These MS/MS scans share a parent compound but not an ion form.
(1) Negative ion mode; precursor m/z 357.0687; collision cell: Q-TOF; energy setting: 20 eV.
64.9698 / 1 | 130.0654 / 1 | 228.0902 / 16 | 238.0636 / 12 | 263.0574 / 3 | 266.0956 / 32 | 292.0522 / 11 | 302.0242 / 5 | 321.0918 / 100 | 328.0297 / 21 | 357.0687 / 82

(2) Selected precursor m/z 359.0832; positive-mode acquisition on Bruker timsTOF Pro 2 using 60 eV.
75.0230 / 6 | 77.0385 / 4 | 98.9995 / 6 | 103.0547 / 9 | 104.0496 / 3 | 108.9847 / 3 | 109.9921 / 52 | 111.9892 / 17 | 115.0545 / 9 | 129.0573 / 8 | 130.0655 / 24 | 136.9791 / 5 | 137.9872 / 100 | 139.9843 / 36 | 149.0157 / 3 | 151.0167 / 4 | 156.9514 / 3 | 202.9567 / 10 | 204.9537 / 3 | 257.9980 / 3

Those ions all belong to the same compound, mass 358.0760 from 357.0687 as [M-H]-, 358.0759 from 359.0832 as [M+H]+.
FORMULA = C15H19ClN2O4S
FRAGMENTS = from the [M+H]+ precursor, 202.9567 C7H4ClO3S+; 136.9791 C7H2ClO+; 77.0385 C6H5+; 75.0230 C6H3+
SMILES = O=C(NCC1CCCO1)c1ccc(Cl)c(S(=O)(=O)NC2CC2)c1
